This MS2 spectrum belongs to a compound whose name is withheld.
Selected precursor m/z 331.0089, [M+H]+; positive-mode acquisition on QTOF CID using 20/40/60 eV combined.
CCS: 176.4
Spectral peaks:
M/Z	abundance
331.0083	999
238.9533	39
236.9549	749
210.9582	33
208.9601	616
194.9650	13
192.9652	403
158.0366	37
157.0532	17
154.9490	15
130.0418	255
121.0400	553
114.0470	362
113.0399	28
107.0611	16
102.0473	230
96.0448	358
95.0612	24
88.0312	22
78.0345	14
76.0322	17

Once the [M+H]+ adduct is accounted for, M = 331.0089 - 1.0073 = 330.0016 Da.
The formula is C15H11BrN2O2 (+3.7 ppm, RDBE 11).
Sub-formulas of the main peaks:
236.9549 C10H6BrO2+, loss of C5H6N2
208.9601 C9H6BrO+, loss of C6H6N2O
192.9652 C9H6Br+, loss of C6H6N2O2
130.0418 C9H6O+, loss of C6H6BrN2O
121.0400 C6H5N2O+, loss of C9H7BrO
114.0470 C9H6+, loss of C6H6BrN2O2
102.0473 C8H6+, loss of C7H6BrN2O2
Fragment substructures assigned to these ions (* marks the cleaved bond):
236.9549 *C(=O)C1=Cc2cc(Br)ccc2OC1
208.9601 *C1=Cc2cc(Br)ccc2OC1
130.0418 *C1=Cc2cc(*)ccc2OC1
121.0400 *C(=O)Nc1ccncc1
The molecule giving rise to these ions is O=C(Nc1ccncc1)C1=Cc2cc(Br)ccc2OC1 (C15H11BrN2O2).
